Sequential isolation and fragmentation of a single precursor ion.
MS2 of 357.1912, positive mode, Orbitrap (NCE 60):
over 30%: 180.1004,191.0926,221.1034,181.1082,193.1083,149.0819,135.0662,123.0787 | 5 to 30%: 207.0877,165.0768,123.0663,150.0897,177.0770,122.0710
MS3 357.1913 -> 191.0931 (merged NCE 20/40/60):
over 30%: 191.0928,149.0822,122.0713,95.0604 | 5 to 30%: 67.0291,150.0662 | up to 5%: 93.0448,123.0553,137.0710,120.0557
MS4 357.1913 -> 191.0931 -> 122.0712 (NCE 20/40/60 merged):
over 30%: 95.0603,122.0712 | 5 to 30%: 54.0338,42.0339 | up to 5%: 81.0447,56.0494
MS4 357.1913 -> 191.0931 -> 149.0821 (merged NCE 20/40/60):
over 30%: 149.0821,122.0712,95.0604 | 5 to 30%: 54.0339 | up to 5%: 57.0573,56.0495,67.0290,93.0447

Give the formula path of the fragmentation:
C19H25N4O3+ -(C10H14O2)-> C9H11N4O+ -(C3H3NO)-> C6H8N3+
C19H25N4O3+ -(C10H14O2)-> C9H11N4O+ -(C2H2O)-> C7H9N4+
What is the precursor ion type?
[M+H]+
Which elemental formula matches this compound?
C19H24N4O3
What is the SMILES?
CC(C)c1ccc(OCC(=O)Nc2cc(N3CCOCC3)ncn2)cc1
